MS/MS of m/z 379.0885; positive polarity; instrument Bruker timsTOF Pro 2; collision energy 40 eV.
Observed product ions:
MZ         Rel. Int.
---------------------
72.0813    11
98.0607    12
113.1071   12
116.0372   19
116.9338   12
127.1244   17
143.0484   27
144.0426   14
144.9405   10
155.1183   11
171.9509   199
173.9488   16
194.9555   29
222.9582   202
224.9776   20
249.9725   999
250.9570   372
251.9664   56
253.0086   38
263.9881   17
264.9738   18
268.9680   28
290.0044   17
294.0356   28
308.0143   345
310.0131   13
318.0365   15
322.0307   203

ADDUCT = [M+H]+
FORMULA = C15H19BrN6O
SMILES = c1(Br)cnn(-c2ccc(C(=O)N3C(C)CN(C)CC3C)nn2)c1
